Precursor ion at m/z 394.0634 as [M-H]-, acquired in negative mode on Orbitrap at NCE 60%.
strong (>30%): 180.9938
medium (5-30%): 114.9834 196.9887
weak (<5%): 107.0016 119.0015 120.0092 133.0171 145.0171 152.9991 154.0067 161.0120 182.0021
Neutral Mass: 395.0707
Candidate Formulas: C17H18ClN3O4S (+0.1 ppm), C17H16Cl2FN5O (-2.3 ppm), C10H15ClFN9O3S (+4.0 ppm), C8H17ClF3N9S2 (+4.5 ppm); 93 CHNOPSFCl formulas within 5 ppm
Formula: C17H18ClN3O4S
Fragments: 180.9938 C8H4ClNO2-, 154.0067 C7H5ClNO-
Groups: lactam; sulfonamide; benzene ring; pyridine; aryl chloride
Smiles: Clc1cc2c(cc1S(=O)(=O)N(Cc1ccccn1)C(C)C)OCC(=O)N2
